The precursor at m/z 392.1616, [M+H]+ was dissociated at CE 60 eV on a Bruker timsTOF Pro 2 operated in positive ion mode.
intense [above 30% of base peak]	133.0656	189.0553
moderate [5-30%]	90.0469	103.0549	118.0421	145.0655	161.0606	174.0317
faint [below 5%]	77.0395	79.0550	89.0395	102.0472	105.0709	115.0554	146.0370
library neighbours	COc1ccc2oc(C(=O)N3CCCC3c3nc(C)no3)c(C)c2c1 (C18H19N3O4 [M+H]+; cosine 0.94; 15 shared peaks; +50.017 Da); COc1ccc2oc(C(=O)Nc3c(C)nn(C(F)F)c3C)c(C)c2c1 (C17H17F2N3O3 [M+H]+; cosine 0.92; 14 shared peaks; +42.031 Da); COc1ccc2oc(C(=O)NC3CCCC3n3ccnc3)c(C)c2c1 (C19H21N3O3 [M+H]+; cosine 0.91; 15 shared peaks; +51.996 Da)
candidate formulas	C22H21N3O4 (+2.9 ppm), C16H23F2N3O6 (-3.0 ppm), C16H23F6NO3 (-9.9 ppm); 112 CHNOPSFCl formulas within 10 ppm
formula	C22H21N3O4
precursor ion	C22H22N3O4+
fragments	189.0553 C11H9O3+, 161.0606 C10H9O2+, 145.0655 C10H9O+, 133.0656 C9H9O+, 103.0549 C8H7+, 79.0550 C6H7+, 77.0395 C6H5+
groups	amide; methoxy; benzene ring; furan; pyrazole
smiles	COc1ccc2oc(C(=O)Nc3c(C)n(C)n(-c4ccccc4)c3=O)c(C)c2c1
